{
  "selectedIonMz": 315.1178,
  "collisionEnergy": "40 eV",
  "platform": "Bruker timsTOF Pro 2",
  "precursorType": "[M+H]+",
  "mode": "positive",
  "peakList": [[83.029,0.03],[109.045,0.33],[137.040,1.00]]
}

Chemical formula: C14H19FN2O3S. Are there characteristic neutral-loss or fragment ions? 109.045 = fluorobenzyl. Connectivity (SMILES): CS(=O)(=O)N1CCN(C(=O)c2ccc(F)c(C)c2)CC1C. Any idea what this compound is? (2S)-4-(4-fluoro-3-methylbenzoyl)-1-methanesulfonyl-2-methylpiperazine.
